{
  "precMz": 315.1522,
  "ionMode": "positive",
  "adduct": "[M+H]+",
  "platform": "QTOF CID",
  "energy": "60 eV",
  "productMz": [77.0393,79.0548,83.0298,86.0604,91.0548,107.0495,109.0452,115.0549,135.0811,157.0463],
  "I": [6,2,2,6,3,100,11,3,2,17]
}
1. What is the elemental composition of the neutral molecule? C15H20F2N2O3
2. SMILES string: CCC(NC(=O)N1CCCCO1)c1ccc(OC(F)F)cc1
3. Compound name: N-{1-[4-(difluoromethoxy)phenyl]propyl}-1,2-oxazinane-2-carboxamide
